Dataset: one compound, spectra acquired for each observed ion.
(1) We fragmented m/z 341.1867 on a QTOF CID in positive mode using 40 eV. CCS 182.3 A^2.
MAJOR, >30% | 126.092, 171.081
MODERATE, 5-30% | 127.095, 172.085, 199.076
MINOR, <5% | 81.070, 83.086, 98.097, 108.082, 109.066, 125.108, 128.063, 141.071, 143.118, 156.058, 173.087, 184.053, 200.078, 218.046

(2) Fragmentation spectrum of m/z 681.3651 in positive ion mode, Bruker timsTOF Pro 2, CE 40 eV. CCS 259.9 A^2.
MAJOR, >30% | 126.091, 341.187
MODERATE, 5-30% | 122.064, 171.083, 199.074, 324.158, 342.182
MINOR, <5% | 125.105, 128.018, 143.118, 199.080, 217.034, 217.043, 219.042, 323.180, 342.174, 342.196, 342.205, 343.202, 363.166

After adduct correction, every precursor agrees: 340.1794 from 341.1867 as [M+H]+, 340.1789 from 681.3651 as [2M+H]+.
1. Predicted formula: C20H24N2O3
2. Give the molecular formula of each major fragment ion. from the [M+H]+ precursor, 199.076 C13H11O2+; 171.081 C12H11O+; 128.063 C10H8+; 126.092 C7H12NO+; 83.086 C6H11+
3. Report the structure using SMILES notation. COc1ccc2cccc(CC(=O)NC3CCCC(C(N)=O)C3)c2c1
